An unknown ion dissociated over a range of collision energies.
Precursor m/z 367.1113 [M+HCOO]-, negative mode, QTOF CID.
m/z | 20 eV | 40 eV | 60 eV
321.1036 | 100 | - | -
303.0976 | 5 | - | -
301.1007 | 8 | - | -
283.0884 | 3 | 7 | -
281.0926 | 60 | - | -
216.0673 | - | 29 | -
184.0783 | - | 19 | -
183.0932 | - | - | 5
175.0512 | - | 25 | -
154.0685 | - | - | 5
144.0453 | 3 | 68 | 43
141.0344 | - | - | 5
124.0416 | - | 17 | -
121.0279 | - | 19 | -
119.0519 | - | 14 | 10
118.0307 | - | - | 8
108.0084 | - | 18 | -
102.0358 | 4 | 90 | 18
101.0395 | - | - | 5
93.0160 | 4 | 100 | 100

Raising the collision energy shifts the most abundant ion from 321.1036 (C16H15F2N2O3-) to 93.0160 (C3H3F2O-).
1. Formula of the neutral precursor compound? C16H16F2N2O3
2. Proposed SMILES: c1ccccc1-c1cnc(CCC(=O)N2CC(O)(C(F)F)C2)o1
3. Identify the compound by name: 1-[3-(difluoromethyl)-3-hydroxyazetidin-1-yl]-3-(5-phenyl-1,3-oxazol-2-yl)propan-1-one
